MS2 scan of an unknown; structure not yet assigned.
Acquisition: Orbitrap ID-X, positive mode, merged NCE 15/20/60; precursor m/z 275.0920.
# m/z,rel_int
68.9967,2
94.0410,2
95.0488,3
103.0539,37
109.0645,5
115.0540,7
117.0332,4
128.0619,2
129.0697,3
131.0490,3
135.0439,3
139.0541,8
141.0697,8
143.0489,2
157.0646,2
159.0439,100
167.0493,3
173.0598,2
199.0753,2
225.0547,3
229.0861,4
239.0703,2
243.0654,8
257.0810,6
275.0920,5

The [M+H]+ assignment implies a neutral mass of 275.0920 - 1.0073 = 274.0847 Da.
Accurate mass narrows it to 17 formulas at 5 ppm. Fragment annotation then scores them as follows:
C8H14N6O3S -0.3 ppm, 92%
C7H16ClFN4O4 +1.1 ppm, 77%
C15H14O5 +2.2 ppm, 98%
Flag: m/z 115.0540 has no C8H14N6O3S-derived formula; C15H14O5 gives C9H7+.
The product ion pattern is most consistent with C15H14O5 (mass error +2.2 ppm, RDBE 9).
Explaining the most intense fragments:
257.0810 C15H13O4+, loss of water (H2O)
243.0654 C14H11O4+, loss of methanol (CH4O)
159.0439 C10H7O2+, loss of C5H8O3
141.0697 C11H9+, loss of C4H6O5
139.0541 C11H7+, loss of C4H8O5
117.0332 C8H5O+, loss of C7H10O4
115.0540 C9H7+, loss of C6H8O5
109.0645 C7H9O+, loss of C8H6O4
103.0539 C8H7+, loss of C7H8O5
Explained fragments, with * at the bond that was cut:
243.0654 *C1=CC(=O)OC(C=Cc2ccc3c(c2)OCO3)C1
159.0439 *C(*)C=Cc1ccc2c(c1)OCO2
Pretty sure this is Methysticin, C15H14O5, SMILES O1COc2ccc(C=CC3CC(OC)=CC(=O)O3)cc21.
Because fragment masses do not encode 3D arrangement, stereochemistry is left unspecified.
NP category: Shikimates and Phenylpropanoids / Styrylpyrones
Anyone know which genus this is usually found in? Piper
